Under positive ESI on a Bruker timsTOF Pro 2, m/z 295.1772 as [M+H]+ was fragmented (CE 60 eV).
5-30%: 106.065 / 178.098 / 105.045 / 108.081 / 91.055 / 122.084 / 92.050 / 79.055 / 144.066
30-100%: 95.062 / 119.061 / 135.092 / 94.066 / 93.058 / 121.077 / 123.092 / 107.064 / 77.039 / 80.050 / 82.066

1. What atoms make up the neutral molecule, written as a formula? C14H22N4O3
2. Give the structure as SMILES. Cn1ncc(C2CC2)c1CNC(=O)N1CC(O)CC1CO
